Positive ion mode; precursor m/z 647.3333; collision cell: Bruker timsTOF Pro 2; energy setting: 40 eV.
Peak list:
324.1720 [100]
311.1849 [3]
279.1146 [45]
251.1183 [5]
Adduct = [2M+H]+
Formula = C19H21N3O2
Fragments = 324.1720 C19H22N3O2+; 279.1146 C17H15N2O2+; 251.1183 C16H15N2O+
Name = 2-cyclopropyl-N-[5-(ethylcarbamoyl)-2-methylphenyl]pyridine-4-carboxamide
Smiles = CCNC(=O)c1ccc(C)c(NC(=O)c2ccnc(C3CC3)c2)c1
